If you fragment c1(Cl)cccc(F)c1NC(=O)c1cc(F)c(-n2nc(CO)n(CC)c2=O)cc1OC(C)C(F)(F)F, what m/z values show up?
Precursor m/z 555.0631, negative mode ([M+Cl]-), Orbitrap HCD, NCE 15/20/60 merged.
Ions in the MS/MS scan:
data <- data.frame(mass = c(519.0844, 69.0453, 302.9966, 469.0682),
  I = c(100.0, 35.2, 17.7, 2.6))
